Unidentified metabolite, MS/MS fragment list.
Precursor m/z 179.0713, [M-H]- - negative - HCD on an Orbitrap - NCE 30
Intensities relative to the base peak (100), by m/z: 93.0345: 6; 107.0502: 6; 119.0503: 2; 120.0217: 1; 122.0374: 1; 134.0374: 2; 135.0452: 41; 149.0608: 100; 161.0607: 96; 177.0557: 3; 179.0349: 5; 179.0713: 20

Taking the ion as [M-H]-, the neutral mass is 179.0713 + 1.0073 = 180.0786 Da.
Formula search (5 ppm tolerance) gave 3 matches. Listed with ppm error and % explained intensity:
C10H12O3 -0.4 ppm, 100%
C8H14F2S +0.8 ppm, 1%
C5H13ClN4O +4.4 ppm, 1%
The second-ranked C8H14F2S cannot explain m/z 149.0608, whereas C10H12O3 assigns it as C9H9O2-.
Of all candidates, C10H12O3 explains the product ions best (-0.4 ppm, RDBE 5).
Main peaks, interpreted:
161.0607 C10H9O2-, loss of water (H2O)
149.0608 C9H9O2-, loss of formaldehyde (CH2O)
135.0452 C8H7O2-, loss of C2H4O
107.0502 C7H7O-, loss of C3H4O2
93.0345 C6H5O-, loss of C4H6O2
Parts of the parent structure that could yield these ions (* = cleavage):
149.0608 *Cc1cc(C(C)=O)ccc1O
135.0452 *c1cc(C(C)=O)ccc1O
107.0502 *Cc1cc(*)ccc1O
93.0345 *c1ccc(O)c(*)c1
Superclass/class: Organic oxygen compounds > Organooxygen compounds > Carbonyl compounds
Everything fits CC(=O)c1ccc(O)c(CCO)c1, a C10H12O3 molecule.
